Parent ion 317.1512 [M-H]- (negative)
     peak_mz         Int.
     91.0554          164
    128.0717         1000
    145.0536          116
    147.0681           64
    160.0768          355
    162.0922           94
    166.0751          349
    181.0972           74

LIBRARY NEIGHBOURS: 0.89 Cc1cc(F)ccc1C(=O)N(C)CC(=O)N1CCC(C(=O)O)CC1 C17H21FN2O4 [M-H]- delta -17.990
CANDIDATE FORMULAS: C10H22N8O2S (-0.5 ppm), C17H22N2O4 (+1.6 ppm), C16H25F2O2P (+7.7 ppm); 33 CHNOPSFCl formulas within 10 ppm
FORMULA: C17H22N2O4
FRAGMENTS: 166.0751 C8H10N2O2-; 160.0768 C10H10NO-; 145.0536 C9H7NO-; 128.0717 C6H10NO2-; 91.0554 C7H7-
SMILES: Cc1ccc(C(=O)N(C)CC(=O)N2CCCC(C(=O)O)C2)cc1
NAME: 1-{2-[N-methyl-1-(4-methylphenyl)formamido]acetyl}piperidine-3-carboxylic acid
INSTRUMENT: Bruker timsTOF Pro 2
COLLISION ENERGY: 40 eV
CCS: 178.0
